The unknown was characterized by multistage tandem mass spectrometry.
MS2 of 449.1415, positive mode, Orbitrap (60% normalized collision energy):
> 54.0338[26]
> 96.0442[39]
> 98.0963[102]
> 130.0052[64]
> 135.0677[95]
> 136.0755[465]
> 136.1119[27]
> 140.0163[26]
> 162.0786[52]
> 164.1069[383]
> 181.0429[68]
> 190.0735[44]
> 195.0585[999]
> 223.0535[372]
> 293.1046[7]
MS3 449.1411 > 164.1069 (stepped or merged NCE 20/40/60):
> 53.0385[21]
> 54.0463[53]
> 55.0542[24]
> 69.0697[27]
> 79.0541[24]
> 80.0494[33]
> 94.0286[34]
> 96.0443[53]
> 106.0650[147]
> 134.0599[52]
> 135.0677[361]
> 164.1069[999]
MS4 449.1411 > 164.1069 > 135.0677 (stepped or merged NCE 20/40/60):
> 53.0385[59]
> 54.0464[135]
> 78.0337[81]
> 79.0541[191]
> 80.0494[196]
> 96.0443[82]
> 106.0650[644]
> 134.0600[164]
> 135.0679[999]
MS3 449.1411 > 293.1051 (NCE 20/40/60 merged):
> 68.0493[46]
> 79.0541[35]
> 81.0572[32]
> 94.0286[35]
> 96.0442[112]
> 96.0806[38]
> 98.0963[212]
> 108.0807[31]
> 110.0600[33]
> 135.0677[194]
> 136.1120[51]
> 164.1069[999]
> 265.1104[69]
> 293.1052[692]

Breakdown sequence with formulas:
C21H26ClN4O3S+ -(C11H12ClN3O2S)-> C10H14NO+ -(C2H5)-> C8H9NO+
C21H26ClN4O3S+ -(C6H8N2OS)-> C15H18ClN2O2+
adduct: [M+H]+
formula: C21H25ClN4O3S
smiles: Cc1nc2n(c(=O)c1C)C(CC(=O)N1CCC(COc3ccncc3Cl)CC1)CS2
